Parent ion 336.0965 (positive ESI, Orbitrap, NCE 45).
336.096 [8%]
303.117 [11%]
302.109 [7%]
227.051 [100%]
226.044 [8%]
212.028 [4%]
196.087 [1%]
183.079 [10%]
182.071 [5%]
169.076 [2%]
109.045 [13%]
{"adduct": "[M+H]+", "formula": "C19H14FN3S", "diagnostic_ions": "109.045 = fluorobenzyl", "smiles": "Cc1cc(-c2cccnc2)c(C#N)c(SCc2cccc(F)c2)n1"}
